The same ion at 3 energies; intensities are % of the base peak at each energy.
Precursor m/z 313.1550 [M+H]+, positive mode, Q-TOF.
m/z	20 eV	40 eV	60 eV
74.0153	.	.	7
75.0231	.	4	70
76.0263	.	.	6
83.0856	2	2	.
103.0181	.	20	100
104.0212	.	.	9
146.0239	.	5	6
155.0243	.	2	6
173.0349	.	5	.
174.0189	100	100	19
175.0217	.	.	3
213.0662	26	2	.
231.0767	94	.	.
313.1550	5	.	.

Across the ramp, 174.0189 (C9H4NO3+) is the base peak at the low end and 103.0181 (C7H3O+) at the high end.
Question: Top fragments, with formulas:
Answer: 231.0767 C12H11N2O3+; 213.0662 C12H9N2O2+; 174.0189 C9H4NO3+; 103.0181 C7H3O+; 75.0231 C6H3+
Question: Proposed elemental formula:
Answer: C18H20N2O3
Question: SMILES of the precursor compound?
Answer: O=C1NC(=O)c2c1cccc2C(=O)N(C1CCCCC1)C1CC1
